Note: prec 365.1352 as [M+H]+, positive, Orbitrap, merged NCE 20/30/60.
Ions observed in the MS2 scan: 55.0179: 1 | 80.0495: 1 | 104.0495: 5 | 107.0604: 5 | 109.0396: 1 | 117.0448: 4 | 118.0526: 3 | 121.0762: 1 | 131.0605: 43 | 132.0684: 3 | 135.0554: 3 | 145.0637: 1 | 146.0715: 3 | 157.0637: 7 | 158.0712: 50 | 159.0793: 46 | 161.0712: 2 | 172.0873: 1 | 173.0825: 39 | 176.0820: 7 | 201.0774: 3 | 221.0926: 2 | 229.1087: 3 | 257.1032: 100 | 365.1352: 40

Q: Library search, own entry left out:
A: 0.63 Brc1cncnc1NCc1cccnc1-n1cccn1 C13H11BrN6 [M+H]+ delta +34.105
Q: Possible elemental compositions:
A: C18H16N6O3 (-1.3 ppm), C15H22F2N2O4S (+3.0 ppm), C15H25FN2O3S2 (-3.1 ppm); 60 CHNOPSFCl formulas within 5 ppm
Q: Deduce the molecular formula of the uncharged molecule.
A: C18H16N6O3
Q: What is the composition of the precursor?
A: C18H17N6O3+
Q: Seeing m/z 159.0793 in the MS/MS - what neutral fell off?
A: C9H8N3O3
Q: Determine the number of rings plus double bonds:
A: 14
Q: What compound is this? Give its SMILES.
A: c1(CNC(=O)CCc2nc(-c3ccco3)no2)ccnc(-n2ccnc2)c1
